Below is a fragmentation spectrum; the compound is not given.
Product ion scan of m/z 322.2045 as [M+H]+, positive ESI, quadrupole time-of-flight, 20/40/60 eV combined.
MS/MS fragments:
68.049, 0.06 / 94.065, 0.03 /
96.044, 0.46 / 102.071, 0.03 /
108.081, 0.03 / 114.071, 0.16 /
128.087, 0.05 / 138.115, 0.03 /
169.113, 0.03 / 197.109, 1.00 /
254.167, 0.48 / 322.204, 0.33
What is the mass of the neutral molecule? 321.1965. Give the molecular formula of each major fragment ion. 254.167 C13H21FN3O+; 197.109 C10H14FN2O+; 96.044 C5H6NO+. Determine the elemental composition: C16H24FN5O. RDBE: 7. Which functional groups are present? tertiary amine, pyrrolidine, imidazole. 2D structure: c1c(C)noc1CN1CC(F)CC1CN(C)CCn1ccnc1.
